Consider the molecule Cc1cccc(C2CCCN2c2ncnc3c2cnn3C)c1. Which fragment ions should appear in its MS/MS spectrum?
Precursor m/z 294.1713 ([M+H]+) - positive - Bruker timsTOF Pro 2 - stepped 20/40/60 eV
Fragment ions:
Tall [> 30 %]: [294.172 [C17H20N5+]]
Medium [5–30 %]: [145.102 [C11H13+] 105.071 [C8H9+] 130.078 [C10H10+] 162.079 [C7H8N5+] 129.071 [C10H9+] 115.055 [C9H7+] 117.071 [C9H9+]]
CCS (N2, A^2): 168.1
